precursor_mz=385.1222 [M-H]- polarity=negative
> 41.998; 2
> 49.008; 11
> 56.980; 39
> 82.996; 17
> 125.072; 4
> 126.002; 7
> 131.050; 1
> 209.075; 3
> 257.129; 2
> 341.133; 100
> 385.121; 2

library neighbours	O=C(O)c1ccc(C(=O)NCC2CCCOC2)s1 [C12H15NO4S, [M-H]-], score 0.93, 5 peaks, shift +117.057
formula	C20H22N2O4S
precursor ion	C20H21N2O4S-
fragments	341.133 C19H21N2O2S-, 126.002 C5H4NOS-, 82.996 C4H3S-
smiles	O=C(O)c1ccc(C(=O)NC2CCN(C(=O)CCc3ccccc3)CC2)s1
name	5-{[1-(3-phenylpropanoyl)piperidin-4-yl]carbamoyl}thiophene-2-carboxylic acid
instrument	Orbitrap ID-X, MSn scans merged into one pseudo-MS2
collision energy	NCE 15/20/40/60 merged
